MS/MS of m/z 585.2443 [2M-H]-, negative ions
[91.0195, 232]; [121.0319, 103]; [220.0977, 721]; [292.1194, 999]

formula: C15H19NO5
precursor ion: C30H37N2O10-
fragments: 292.1194 C15H18NO5-; 220.0977 C12H14NO3-; 91.0195 C6H3O-
smiles: CC(C)CN(CCC(=O)O)C(=O)c1cccc2c1OCO2
instrument: Bruker timsTOF Pro 2
collision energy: stepped 20/40/60 eV
ccs: 235.1
